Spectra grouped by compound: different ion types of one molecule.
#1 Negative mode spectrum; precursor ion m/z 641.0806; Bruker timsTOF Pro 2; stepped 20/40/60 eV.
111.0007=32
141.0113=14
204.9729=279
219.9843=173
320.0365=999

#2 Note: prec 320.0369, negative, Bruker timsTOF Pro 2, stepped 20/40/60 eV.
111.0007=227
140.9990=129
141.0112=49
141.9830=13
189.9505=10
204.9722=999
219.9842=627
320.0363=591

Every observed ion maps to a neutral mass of 321.0439 from 641.0806 as [2M-H]-; 321.0442 from 320.0369 as [M-H]-.
formula	C12H16ClNO5S
fragments	from the [M-H]- precursor, 219.9842 C7H7ClNO3S-; 204.9722 C7H6ClO3S-; 141.0112 C7H6ClO-; 111.0007 C6H4Cl-
smiles	CCCC(NS(=O)(=O)c1ccc(OC)c(Cl)c1)C(=O)O
name	2-(3-chloro-4-methoxybenzenesulfonamido)pentanoic acid
